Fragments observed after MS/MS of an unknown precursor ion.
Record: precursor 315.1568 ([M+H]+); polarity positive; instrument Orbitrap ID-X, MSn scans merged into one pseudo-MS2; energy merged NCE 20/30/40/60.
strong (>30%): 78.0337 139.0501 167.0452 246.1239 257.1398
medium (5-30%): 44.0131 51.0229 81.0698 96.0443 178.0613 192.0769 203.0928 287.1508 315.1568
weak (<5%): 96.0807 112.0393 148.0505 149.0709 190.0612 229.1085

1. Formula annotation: C15H18N6O2
2. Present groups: amide; pyridine; piperidine
3. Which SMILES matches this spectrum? NC(=O)c1ccc(C(=O)N2CCCC(Cn3ccnn3)C2)nc1
